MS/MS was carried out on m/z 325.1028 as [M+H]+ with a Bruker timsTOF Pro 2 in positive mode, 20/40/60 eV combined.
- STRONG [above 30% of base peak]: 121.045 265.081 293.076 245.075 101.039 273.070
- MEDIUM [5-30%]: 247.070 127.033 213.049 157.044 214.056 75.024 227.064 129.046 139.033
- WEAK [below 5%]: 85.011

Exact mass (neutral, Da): 324.0944. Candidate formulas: C15H17FN2O3S (+3.5 ppm), C14H20Cl2F2N2 (-5.1 ppm), C13H17ClN6S (+9.7 ppm); 78 CHNOPSFCl formulas within 10 ppm. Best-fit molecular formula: C15H17FN2O3S. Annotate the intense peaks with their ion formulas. 293.076 C14H14FN2O2S+, 265.081 C13H14FN2OS+, 121.045 C8H6F+. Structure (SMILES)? COC(C)(C(=O)Nc1nc(CCO)cs1)c1ccccc1F.
